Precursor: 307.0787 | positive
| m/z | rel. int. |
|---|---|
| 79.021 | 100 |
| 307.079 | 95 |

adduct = [M+Na]+
neutral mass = 284.0885
candidate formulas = C9H21ClN4S2 (-0.5 ppm), C7H17FN6OS2 (+1.9 ppm), C10H16F3N2O2P (-2.4 ppm), C12H11F3N4O (+3.5 ppm), C10H8N10O (+4.3 ppm); 18 CHNOPSFCl formulas within 5 ppm
formula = C12H11F3N4O
instrument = Orbitrap ID-X
collision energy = 30% (normalized)
